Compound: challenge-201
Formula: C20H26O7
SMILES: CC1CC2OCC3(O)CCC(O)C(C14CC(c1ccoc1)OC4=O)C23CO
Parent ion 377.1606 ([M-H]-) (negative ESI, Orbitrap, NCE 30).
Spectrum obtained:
Moderate (5 to 30%): m/z 44.9979 [CHO2-] / 249.1271 / 377.1590 [C20H25O7-] / 299.1261 [C18H19O4-] / 237.1273
Intense (over 30%): m/z 267.1377 [C18H19O2-] / 329.1375 [C19H21O5-] / 285.1484 [C18H21O3-]
